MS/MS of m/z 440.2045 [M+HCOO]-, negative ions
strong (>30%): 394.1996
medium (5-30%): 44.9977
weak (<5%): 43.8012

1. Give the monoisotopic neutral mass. 395.2070
2. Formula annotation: C20H25N7O2
3. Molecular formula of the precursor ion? C21H26N7O4-
4. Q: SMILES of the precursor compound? Cc1cc(N2CCCC(NC(=O)c3cnc4c(cnn4C(C)C)c3)C2=O)n(C)n1
5. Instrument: Orbitrap ID-X
6. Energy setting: NCE 20
